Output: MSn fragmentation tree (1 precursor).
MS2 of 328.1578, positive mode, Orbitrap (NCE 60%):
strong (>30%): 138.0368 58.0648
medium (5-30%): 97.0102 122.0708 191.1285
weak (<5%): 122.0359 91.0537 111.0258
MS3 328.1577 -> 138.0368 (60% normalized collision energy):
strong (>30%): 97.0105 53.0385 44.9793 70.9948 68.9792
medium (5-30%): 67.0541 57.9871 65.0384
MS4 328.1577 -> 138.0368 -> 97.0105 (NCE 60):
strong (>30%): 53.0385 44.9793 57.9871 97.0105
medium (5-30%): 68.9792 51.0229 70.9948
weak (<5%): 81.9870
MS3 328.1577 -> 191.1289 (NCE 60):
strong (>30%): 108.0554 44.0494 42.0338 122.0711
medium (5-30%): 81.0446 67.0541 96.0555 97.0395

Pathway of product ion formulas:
C17H22N5S+ -(C10H14N4)-> C7H8NS+ -(C2H3N)-> C5H5S+
C17H22N5S+ -(C7H7NS)-> C10H15N4+
ADDUCT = [M+H]+
FORMULA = C17H21N5S
SMILES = c1cnc(N2CC3CN(Cc4nc5c(s4)CCC5)CC3C2)nc1
